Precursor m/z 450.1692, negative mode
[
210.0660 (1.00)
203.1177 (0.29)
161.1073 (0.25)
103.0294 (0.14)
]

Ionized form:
[M+Cl]-
Monoisotopic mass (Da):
415.2008
Candidate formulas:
C16H35ClN3O5P (-1.2 ppm), C24H25N5O2 (-2.5 ppm), C22H24F3N5 (+3.4 ppm); 46 CHNOPSFCl formulas within 5 ppm
Identify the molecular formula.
C24H25N5O2
What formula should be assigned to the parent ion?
C24H25ClN5O2-
Structure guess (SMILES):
CC(=O)N1CC(C)(C)c2ccc(NC(=O)c3cccnc3NCc3ccncc3)cc21
Instrument:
Orbitrap ID-X
Energy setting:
NCE 60
